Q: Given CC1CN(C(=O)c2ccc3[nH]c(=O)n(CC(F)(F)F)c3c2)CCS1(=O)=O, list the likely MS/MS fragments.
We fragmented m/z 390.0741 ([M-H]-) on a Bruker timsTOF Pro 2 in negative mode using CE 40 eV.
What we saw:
90.985 6 (C2H3O2S-); 127.030 4 (C8H3N2-); 278.075 9 (C13H10F2N3O2-); 292.076 16 (C13H14N3O3S-); 302.061 3 (C14H12N3O3S-); 322.067 100; 350.063 8 (C15H13FN3O4S-); 370.068 92 (C15H14F2N3O4S-)
